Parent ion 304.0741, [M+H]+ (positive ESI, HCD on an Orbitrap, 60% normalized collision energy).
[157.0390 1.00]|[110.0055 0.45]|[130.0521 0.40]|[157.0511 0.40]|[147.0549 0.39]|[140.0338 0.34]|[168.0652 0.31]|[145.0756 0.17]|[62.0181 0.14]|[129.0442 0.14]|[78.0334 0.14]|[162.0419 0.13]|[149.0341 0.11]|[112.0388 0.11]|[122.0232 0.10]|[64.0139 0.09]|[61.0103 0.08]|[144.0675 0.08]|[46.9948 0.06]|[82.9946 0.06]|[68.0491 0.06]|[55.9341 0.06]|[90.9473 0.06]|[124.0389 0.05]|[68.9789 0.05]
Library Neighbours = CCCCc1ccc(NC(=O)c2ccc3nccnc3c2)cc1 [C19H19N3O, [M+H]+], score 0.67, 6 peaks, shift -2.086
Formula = C14H13N3O3S
Fragments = 157.0390 C9H5N2O+, 130.0521 C8H6N2+, 129.0442 C8H5N2+, 82.9946 C4H3S+, 78.0334 C5H4N+, 62.0181 C2H6S+, 61.0103 C2H5S+, 46.9948 CH3S+
Smiles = O=C(c1ccc2nccnc2c1)N1CC2CC1CS2(=O)=O
